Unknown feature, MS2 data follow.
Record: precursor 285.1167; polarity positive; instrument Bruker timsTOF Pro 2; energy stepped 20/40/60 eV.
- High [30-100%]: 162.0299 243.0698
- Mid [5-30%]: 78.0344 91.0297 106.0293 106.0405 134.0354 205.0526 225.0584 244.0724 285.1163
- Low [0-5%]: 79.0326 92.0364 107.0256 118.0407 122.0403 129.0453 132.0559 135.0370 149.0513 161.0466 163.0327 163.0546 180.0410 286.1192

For [M+H]+ the neutral molecule weighs 285.1167 - 1.0073 = 284.1094.
Q: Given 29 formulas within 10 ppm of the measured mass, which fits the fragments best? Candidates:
C13H18FN2O2P +1.5 ppm, 70%
C12H14F2N4O2 +3.3 ppm, 93%
C14H20O4S +4.2 ppm, 75%
C7H15ClF2N8 +6.3 ppm, 78%
Fragment-based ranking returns C12H14F2N4O2; error = +3.3 ppm, RDBE = 7.
Sub-formulas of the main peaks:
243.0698 C9H9F2N4O2+, loss of propene (C3H6)
225.0584 C9H7F2N4O+, loss of C3H8O
162.0299 C7H4N3O2+, loss of C5H11F2N
134.0354 C6H4N3O+, loss of C6H11F2NO
106.0405 C5H4N3+, loss of C7H11F2NO2
Likely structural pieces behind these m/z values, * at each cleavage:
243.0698 *N(CC(F)F)C(=O)c1cccn2c(=O)[nH]nc12
162.0299 *C(=O)c1cccn2c(=O)[nH]nc12
134.0354 *c1cccn2c(=O)[nH]nc12
Result: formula C12H14F2N4O2, SMILES CC(C)N(CC(F)F)C(=O)c1cccn2c(=O)[nH]nc12
